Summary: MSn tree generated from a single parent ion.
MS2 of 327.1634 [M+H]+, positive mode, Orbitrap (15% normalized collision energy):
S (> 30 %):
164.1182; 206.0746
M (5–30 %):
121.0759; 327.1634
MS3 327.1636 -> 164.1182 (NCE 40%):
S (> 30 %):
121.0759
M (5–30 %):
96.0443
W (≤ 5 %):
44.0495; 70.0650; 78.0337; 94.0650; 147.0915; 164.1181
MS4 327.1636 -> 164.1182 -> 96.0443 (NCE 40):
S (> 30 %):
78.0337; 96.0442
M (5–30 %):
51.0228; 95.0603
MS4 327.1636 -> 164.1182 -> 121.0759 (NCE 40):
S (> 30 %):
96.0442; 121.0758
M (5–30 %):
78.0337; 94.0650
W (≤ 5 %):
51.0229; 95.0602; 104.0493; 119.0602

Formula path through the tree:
C18H23N4S+ -(C9H9NS)-> C9H14N3+ -(C2H5N)-> C7H9N2+
formula: C18H22N4S
smiles: Cc1ccc(NC(=S)N2CCN(c3ccccn3)CC2)c(C)c1
